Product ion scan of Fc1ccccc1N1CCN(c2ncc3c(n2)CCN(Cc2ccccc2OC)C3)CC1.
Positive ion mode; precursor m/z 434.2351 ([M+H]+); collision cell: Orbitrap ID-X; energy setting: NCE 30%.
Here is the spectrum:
434.2345	197	C25H29FN5O+
391.1927	115	C23H24FN4O+
312.1618	182	C17H19FN5+
299.1669	55	C17H20FN4+
285.1512	290	C16H18FN4+
283.1358	39	C16H16FN4+
121.0646	999	C8H9O+
93.0697	31	C7H9+
